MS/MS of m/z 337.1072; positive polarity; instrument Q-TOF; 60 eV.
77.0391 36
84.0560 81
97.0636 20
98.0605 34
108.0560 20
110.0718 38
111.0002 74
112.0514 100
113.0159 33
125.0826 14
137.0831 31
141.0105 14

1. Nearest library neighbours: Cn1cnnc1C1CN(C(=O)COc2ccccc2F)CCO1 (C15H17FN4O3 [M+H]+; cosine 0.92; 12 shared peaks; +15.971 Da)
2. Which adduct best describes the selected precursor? [M+H]+
3. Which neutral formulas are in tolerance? C15H17ClN4O3 (+3.0 ppm), C10H22F2N2O4S2 (+3.0 ppm), C8H19F2N4O6P (-3.3 ppm), C10H18Cl2N8O (+5.5 ppm), C18H13FN4O2 (-6.9 ppm); 94 CHNOPSFCl formulas within 10 ppm
4. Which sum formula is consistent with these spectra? C15H17ClN4O3
5. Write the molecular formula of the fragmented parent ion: C15H18ClN4O3+
6. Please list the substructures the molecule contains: amide, benzene ring, morpholine, aryl chloride
7. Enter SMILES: Cn1cnnc1C1CN(C(=O)COc2ccccc2Cl)CCO1
